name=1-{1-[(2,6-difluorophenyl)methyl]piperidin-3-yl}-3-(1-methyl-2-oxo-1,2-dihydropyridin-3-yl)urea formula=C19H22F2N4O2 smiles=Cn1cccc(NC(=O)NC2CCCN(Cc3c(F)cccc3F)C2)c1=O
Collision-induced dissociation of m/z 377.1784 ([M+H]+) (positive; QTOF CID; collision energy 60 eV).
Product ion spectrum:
W up to 5%: m/z 68.0503 [C4H6N+]; 80.0503; 82.0533 [C4H6N2+]; 97.0768 [C5H9N2+]; 101.0206; 107.0611; 110.0483; 210.1094 [C12H14F2N+]
M 5 to 30%: m/z 95.0611; 123.0559
S over 30%: m/z 125.0715 [C6H9N2O+]; 127.0360 [C7H5F2+]; 151.0508 [C7H7N2O2+]
Ion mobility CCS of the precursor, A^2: 191.9
